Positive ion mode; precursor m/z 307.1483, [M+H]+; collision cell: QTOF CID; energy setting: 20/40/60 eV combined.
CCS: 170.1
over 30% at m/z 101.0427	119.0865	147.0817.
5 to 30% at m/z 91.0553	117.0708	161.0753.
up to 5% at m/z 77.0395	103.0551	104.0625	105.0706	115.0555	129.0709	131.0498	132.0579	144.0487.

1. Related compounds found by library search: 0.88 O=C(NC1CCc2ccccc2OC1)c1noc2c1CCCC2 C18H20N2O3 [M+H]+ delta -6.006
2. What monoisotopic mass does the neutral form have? 306.1402
3. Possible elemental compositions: C16H22N2O2S (+2.7 ppm), C21H19FO (-3.2 ppm), C13H21ClF2N4 (-4.1 ppm), C14H24FO4P (+4.6 ppm), C8H19ClN10O (-7.1 ppm); 34 CHNOPSFCl formulas within 10 ppm
4. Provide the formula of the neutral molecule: C16H22N2O2S
5. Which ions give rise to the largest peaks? 147.0817 C10H11O+, 119.0865 C9H11+, 101.0427 C5H9S+
6. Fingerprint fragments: 91.0553 = benzyl/tropylium
7. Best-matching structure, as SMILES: c12c(C)cccc1C(NC(=O)NCC1CCCS1)CCO2
